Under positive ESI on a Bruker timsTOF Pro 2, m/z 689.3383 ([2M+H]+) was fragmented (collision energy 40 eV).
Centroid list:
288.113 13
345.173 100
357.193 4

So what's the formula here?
C18H21FN4O2
Structure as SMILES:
CCN1CC(C(=O)N2CCN(c3ccc(C#N)cc3F)CC2)CC1=O
